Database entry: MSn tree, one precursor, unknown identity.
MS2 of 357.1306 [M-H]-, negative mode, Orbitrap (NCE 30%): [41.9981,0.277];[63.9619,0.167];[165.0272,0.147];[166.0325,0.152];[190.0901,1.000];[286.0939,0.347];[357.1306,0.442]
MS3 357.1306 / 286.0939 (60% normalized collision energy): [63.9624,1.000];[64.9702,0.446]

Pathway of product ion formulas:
C16H25N2O3S2-, minus C3H5NO gives C13H20NO2S2-
- Deduce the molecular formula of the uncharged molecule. C16H26N2O3S2
- Propose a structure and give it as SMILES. CC(=O)NCCc1ccc(S(=O)(=O)NC2CCCCCCC2)s1
